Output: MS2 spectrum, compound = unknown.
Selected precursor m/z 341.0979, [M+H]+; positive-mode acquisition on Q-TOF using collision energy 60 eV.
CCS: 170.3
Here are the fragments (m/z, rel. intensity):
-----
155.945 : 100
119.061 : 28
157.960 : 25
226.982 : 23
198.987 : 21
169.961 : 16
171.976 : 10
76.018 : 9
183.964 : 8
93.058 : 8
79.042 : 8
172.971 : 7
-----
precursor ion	C14H22BrN4O+
fragments	226.982 C8H8BrN2O+; 198.987 C7H8BrN2+; 157.960 C5H5BrN+; 155.945 C5H3BrN+; 119.061 C7H7N2+
formula	C14H21BrN4O
smiles	CC1CN(C(=O)c2cc(Br)cnc2N(C)C)CC(C)N1
